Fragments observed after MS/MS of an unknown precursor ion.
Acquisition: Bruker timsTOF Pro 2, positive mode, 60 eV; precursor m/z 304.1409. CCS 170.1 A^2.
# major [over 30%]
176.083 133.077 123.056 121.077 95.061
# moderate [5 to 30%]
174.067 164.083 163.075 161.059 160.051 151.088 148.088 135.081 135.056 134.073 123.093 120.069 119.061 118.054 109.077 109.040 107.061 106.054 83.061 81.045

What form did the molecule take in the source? [M+H]+. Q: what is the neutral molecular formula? C14H17N5O3. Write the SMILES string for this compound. COc1cc(C(=O)NC2CCOC2c2nccn2C)ncn1.
